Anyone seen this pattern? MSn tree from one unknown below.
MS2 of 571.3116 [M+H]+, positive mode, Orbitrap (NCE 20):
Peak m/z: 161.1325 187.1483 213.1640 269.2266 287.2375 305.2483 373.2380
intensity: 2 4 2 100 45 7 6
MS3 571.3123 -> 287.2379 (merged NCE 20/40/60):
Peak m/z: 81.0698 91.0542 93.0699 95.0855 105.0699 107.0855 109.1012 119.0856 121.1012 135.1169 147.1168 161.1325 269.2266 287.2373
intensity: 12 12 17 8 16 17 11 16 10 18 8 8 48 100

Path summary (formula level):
C29H47O11+ -(C9H16O10)-> C20H31O+
Q: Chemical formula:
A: C29H46O11
Q: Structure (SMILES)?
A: C=C1C(OC2OC(CO)C(O)C(O)C2O)CC2C(C)(C)C(O)CCC2(C)C1CCC(C)=CCOC(=O)CC(=O)O
